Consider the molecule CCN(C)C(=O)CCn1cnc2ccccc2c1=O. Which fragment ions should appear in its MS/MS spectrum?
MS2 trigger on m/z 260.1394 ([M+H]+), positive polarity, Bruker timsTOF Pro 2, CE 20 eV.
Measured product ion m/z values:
86.061 <6%> 114.092 <100%> 147.056 <7%> 201.067 <25%> 260.140 <45%>
